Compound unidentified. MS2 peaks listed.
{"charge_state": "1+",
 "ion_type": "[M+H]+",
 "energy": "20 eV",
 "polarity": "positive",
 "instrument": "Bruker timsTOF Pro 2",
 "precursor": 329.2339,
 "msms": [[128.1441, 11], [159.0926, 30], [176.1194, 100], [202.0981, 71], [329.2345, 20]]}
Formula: C19H28N4O
Enter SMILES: CCC1CCC(NC(=O)NCCc2nn(C)c3ccccc23)CC1
